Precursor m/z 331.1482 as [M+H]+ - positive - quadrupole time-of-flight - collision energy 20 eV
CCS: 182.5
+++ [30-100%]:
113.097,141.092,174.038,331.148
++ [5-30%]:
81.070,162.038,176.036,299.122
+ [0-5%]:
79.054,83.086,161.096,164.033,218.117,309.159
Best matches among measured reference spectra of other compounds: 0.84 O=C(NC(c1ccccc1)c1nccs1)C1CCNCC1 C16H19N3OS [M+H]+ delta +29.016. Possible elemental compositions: C18H19F5 (+0.7 ppm), C18H22N2O2S (+2.2 ppm), C8H23FN8OS2 (-3.3 ppm), C13H20F2N6S (-8.8 ppm); 59 CHNOPSFCl formulas within 10 ppm. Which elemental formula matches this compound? C18H22N2O2S. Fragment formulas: 174.038 C10H8NS+, 162.038 C9H8NS+, 141.092 C8H13O2+, 113.097 C7H13O+, 81.070 C6H9+. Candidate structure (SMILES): COCCC1(C(=O)NCc2cnc(-c3ccccc3)s2)CCC1.
